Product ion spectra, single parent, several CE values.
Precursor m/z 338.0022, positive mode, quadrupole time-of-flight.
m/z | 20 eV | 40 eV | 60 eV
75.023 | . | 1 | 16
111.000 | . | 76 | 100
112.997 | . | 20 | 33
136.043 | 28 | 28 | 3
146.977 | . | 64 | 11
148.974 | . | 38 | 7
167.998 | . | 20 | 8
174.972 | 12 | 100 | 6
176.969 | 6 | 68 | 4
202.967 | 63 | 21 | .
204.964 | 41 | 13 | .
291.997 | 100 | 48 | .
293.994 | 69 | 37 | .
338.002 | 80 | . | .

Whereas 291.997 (C11H12Cl2NO2S+) is the most intense fragment under gentle conditions, 111.000 (C6H4Cl+) prevails under harsh ones.
- How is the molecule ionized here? [M+H]+
- Give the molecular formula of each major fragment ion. 291.997 C11H12Cl2NO2S+, 202.967 C8H5Cl2O2+, 174.972 C7H5Cl2O+, 146.977 C6H5Cl2+, 136.043 C4H10NO2S+, 111.000 C6H4Cl+, 75.023 C6H3+
- Proposed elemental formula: C12H13Cl2NO4S
- Structure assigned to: 2-(2,3-dichlorophenyl)-2-(1,1-dioxo-1lambda6-thiomorpholin-4-yl)acetic acid
- Structure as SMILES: O=C(O)C(c1cccc(Cl)c1Cl)N1CCS(=O)(=O)CC1
